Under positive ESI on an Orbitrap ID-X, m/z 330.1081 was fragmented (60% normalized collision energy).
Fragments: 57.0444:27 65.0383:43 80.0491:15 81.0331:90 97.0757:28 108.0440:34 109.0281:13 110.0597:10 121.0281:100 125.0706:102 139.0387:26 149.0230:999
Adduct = [M+H]+
Formula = C16H15N3O5
Smiles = c1ccoc1C(C)=NNC(=O)CNC(=O)c1ccc2c(c1)OCO2
